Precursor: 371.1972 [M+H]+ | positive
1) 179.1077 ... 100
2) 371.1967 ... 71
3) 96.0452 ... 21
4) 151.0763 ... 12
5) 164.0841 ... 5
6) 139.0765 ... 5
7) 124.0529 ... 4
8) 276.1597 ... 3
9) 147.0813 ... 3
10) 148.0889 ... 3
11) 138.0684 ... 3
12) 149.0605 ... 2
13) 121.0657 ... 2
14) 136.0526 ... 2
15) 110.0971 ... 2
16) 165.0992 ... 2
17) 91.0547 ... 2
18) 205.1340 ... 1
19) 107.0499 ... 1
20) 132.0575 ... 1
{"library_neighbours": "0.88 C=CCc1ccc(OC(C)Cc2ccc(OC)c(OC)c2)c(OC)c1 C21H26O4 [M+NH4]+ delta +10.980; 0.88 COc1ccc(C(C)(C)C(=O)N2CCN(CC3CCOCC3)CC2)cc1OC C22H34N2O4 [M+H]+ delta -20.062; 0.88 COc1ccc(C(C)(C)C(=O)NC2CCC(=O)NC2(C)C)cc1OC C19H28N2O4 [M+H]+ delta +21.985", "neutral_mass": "370.1893", "formula": "C21H26N2O4", "precursor_ion": "C21H27N2O4+", "groups": "amide; methoxy; benzene ring; pyridine; pyrrolidine", "smiles": "n1cccc(OC2CCN(C(=O)C(C)(C)c3ccc(OC)c(OC)c3)C2)c1", "name": "2-(3,4-dimethoxyphenyl)-2-methyl-1-[3-(pyridin-3-yloxy)pyrrolidin-1-yl]propan-1-one", "instrument": "Bruker timsTOF Pro 2", "collision_energy": "20/40/60 eV combined", "ccs": "183.2"}
